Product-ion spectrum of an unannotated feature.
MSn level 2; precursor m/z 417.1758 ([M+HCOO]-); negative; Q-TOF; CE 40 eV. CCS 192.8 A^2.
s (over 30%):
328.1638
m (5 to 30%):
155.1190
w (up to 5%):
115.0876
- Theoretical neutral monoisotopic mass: 372.1773
- Key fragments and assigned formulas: 328.1638 C16H21F3N3O-; 155.1190 C8H15N2O-; 115.0876 C5H11N2O-
- The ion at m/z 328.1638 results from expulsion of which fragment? C2H3NO3
- Molecular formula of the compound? C17H23F3N4O2
- Can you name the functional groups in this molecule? amide, aniline nitrogen, urea, benzene ring, pyrrolidine, trifluoromethyl
- Canonical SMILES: CCCC(NC(N)=O)C(=O)NC1CCN(c2ccccc2C(F)(F)F)C1
- Identify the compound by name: (2R)-2-(carbamoylamino)-N-{1-[2-(trifluoromethyl)phenyl]pyrrolidin-3-yl}pentanamide
